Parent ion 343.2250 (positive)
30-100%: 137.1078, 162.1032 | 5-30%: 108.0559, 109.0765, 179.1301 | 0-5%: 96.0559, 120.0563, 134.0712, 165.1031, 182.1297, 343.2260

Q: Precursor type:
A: [M+H]+
Q: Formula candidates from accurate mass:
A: C10H28ClFN10 (+1.8 ppm), C18H26N6O (+2.7 ppm), C20H32F2S (-4.5 ppm); 25 CHNOPSFCl formulas within 10 ppm
Q: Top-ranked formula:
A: C18H26N6O
Q: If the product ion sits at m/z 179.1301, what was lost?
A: C9H12N2O
Q: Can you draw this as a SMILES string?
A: CCn1nc(C)c(CC(=O)NCC2CCCN2c2cccnn2)c1C
Q: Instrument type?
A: Bruker timsTOF Pro 2
Q: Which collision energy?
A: 40 eV
Q: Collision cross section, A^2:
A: 187.0
